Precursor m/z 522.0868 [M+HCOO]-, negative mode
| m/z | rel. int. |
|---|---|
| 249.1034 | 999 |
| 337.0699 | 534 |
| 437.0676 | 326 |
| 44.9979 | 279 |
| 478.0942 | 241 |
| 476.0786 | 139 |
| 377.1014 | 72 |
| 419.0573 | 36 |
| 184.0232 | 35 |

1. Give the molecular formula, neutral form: C21H15F4N5O2S
2. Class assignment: Azolidines / Imidazolidines
3. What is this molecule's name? apalutamide
4. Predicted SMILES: FC(F)(F)c1cc(N2C(=O)C3(CCC3)N(c3ccc(C(=O)NC)c(F)c3)C2=S)cnc1C#N
5. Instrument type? Orbitrap ID-X
6. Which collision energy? NCE 20%
